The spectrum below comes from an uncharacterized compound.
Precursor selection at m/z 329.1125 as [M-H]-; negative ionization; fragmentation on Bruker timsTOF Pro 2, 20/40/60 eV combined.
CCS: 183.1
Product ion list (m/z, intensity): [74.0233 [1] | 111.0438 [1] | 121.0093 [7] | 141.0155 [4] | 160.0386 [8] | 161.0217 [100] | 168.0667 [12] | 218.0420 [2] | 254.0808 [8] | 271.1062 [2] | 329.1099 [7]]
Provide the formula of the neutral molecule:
C15H17F3N2O3
Can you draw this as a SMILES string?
c1ccc(OCC(=O)NC2CCCC2C(N)=O)cc1C(F)(F)F
